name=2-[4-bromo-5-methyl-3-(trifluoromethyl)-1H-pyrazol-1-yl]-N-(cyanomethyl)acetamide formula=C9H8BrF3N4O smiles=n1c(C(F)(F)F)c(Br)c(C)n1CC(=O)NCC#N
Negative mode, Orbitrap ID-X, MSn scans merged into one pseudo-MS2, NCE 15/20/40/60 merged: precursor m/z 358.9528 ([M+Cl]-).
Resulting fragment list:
large (30-100%):
41.998 [CNO-] / 295.965 [C8H6BrF3N3O-] / 322.976 [C9H7BrF3N4O-]
medium (5-30%):
78.919 [Br-]
small (0-5%):
226.944 [C5H3BrF3N2-]
